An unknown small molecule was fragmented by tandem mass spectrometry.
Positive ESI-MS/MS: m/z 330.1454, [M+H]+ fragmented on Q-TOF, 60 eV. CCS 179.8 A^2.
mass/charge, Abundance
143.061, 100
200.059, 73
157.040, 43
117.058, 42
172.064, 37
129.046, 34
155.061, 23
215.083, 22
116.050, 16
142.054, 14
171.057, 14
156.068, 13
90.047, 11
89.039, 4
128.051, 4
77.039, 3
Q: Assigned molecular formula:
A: C17H19N3O4
Q: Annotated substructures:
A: carboxylic acid; amide; methoxy; benzene ring; pyrrolidine; pyrazole
Q: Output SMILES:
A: COc1ccc(C)cc1-n1ccc(C(=O)N2CCCC2C(=O)O)n1
Q: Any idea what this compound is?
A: (2R)-1-[1-(2-methoxy-5-methylphenyl)-1H-pyrazole-3-carbonyl]pyrrolidine-2-carboxylic acid
